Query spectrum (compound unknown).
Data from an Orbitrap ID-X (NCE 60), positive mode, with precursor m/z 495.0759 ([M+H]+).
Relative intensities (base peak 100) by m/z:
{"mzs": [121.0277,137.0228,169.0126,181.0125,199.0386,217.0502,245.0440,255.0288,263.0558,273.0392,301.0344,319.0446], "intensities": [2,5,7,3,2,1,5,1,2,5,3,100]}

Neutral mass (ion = [M+H]+): 495.0759 - 1.0073 = 494.0686 Da.
Searched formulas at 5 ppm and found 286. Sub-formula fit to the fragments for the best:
C17H21F6N2O2PS2 0.0 ppm, 100%
C20H13F3N4O8 +0.2 ppm, 100%
C26H14N4O5S +0.3 ppm, 100%
C21H18O14 -2.1 ppm, 100%
Fragment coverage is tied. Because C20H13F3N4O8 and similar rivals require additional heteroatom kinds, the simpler C21H18O14 is chosen (-2.1 ppm; RDBE 13).
Product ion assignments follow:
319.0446 C15H11O8+, loss of an anhydro-hexuronic acid (C6H8O6)
301.0344 C15H9O7+, loss of C6H10O7
273.0392 C14H9O6+, loss of C7H10O8
What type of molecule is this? Flavonoids
Annotated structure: Hibifolin (C21H18O14), Oc1cc(O)c(OC2OC(C(=O)O)C(O)C(O)C2O)c2oc(-c3ccc(O)c(O)c3)c(O)c(=O)c12
